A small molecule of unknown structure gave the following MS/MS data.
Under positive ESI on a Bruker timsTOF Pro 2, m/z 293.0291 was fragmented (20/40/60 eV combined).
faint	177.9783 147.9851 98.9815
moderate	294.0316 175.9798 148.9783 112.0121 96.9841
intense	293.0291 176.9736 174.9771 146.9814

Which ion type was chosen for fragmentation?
[M+H]+
Monoisotopic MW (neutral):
292.0215
Precursor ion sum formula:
C14H8ClF2N2O+
Precursor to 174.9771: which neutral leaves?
C7H6N2
What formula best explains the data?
C14H7ClF2N2O
Degrees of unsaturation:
11
What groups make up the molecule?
amide; nitrile; benzene ring; aryl fluoride; aryl chloride
Report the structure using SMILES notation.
c1c(F)c(F)cc(Cl)c1C(=O)Nc1ccc(C#N)cc1
